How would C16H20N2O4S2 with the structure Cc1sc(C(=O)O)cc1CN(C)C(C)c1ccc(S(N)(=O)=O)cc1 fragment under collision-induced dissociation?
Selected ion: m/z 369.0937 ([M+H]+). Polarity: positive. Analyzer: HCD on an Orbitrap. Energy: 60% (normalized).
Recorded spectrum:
| mass | Intensity |
| --- | --- |
| 44.9792 | 3 |
| 67.0540 | 9 |
| 95.0489 | 8 |
| 103.0540 | 4 |
| 104.0618 | 3 |
| 109.0105 | 5 |
| 111.0262 | 9 |
| 120.0807 | 13 |
| 121.0647 | 5 |
| 127.0211 | 19 |
| 137.0055 | 9 |
| 155.0161 | 100 |
